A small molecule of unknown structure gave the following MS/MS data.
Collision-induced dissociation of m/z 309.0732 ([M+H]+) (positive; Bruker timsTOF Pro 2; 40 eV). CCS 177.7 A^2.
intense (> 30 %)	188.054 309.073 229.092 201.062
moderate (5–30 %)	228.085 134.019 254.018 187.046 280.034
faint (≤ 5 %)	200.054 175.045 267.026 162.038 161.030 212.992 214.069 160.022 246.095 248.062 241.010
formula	C14H16N2O2S2
smiles	NS(=O)(=O)c1ccc(-c2csc(C3CCCC3)n2)cc1
